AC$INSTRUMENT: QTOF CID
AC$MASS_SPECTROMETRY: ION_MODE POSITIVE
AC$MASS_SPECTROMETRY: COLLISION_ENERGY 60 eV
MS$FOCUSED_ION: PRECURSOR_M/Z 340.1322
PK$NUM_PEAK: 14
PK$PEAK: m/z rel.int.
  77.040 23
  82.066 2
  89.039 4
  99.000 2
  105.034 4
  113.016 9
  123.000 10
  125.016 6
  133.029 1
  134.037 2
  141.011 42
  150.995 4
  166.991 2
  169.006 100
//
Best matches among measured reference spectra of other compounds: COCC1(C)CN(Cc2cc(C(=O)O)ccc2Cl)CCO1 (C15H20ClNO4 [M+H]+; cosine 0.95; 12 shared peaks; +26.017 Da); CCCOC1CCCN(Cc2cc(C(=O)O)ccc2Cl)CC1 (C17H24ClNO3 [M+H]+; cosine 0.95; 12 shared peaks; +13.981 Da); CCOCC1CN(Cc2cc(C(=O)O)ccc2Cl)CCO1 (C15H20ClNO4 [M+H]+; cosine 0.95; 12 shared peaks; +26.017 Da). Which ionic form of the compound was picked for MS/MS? [M+H]+. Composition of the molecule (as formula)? C17H22ClNO4. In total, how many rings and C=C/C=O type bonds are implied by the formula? 7. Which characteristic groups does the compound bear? carboxylic acid; tertiary amine; benzene ring; piperidine; aryl chloride. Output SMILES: O=C(O)c1ccc(Cl)c(CN2CCC(OC3CCOC3)CC2)c1.
